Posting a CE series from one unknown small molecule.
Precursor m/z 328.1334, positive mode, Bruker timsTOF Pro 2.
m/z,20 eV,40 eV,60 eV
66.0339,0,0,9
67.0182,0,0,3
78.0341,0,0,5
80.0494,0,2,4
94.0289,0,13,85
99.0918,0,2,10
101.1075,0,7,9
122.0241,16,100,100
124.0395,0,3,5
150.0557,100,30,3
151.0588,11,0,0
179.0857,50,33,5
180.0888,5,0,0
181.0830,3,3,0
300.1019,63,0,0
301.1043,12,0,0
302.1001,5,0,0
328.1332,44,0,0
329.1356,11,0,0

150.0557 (C8H8NO2+) rules the low-energy spectrum, and 122.0241 (C6H4NO2+) rules the high-energy one.
Q: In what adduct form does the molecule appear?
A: [M+H]+
Q: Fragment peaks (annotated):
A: 300.1019 C12H18N3O4S+; 150.0557 C8H8NO2+; 122.0241 C6H4NO2+; 94.0289 C5H4NO+
Q: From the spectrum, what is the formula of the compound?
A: C14H21N3O4S
Q: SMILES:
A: CCOc1ncccc1C(=O)N1CCCN(S(C)(=O)=O)CC1
